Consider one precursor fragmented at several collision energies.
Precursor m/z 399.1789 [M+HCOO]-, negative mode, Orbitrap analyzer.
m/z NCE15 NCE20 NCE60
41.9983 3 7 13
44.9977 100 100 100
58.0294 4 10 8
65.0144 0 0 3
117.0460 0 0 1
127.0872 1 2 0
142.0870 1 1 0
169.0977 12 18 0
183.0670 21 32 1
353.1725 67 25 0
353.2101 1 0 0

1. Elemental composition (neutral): C18H22N6O2
2. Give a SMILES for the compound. CC(=O)NC(CC(C)C)c1nc(Cc2nncn2-c2ccccc2)no1
